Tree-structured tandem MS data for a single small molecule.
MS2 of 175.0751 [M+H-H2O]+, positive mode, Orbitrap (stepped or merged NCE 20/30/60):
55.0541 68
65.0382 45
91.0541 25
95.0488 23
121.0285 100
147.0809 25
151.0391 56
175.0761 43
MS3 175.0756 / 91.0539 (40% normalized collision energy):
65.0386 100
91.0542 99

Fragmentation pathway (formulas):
C11H11O2+, minus C4H4O2 gives C7H7+
Question: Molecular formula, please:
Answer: C11H12O3
Question: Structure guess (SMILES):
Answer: C(=O)(O)c1ccccc1OC1CCC1
Question: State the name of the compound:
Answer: 2-cyclobutoxybenzoic acid
